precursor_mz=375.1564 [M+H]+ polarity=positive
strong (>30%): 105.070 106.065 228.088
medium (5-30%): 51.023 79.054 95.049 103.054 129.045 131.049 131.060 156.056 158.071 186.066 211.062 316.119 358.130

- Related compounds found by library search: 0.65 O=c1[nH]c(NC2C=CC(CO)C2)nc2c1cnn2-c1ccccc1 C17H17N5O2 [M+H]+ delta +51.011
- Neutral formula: C20H18N6O2
- Which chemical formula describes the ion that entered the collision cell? C20H19N6O2+
- Identify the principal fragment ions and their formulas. 358.130 C20H16N5O2+; 316.119 C18H14N5O+; 228.088 C11H10N5O+; 211.062 C11H7N4O+; 106.065 C7H8N+; 105.070 C8H9+; 103.054 C8H7+; 79.054 C6H7+
- Suggested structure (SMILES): C(N)(=O)CC(Nc1nc2c(cnn2-c2ccccc2)c(=O)[nH]1)c1ccccc1
- Instrument: Orbitrap ID-X, MSn scans merged into one pseudo-MS2
- Which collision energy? merged NCE 20/30/40/60
